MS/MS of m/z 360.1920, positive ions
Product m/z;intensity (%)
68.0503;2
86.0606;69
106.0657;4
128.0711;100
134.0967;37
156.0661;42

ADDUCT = [M+H]+
FORMULA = C19H25N3O4
FRAGMENTS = 156.0661 C7H10NO3+; 128.0711 C6H10NO2+; 86.0606 C4H8NO+
SMILES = CC(=O)N1CC(O)CC1C(=O)NC(C)C(=O)N1c2ccccc2CC1C
INSTRUMENT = Bruker timsTOF Pro 2
COLLISION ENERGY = 40 eV
CCS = 262.0
